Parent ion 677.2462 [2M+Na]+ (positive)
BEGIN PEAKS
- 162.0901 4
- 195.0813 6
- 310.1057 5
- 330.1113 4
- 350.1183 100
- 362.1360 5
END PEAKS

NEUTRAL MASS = 327.1282
FORMULA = C16H19F2NO4
FRAGMENTS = 330.1113 C16H18FNNaO4+, 162.0901 C8H13NNaO+
SMILES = O=C(O)CCC1CCCCN1C(=O)c1cccc(OC(F)F)c1
INSTRUMENT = Bruker timsTOF Pro 2
COLLISION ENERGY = 60 eV
CCS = 245.4
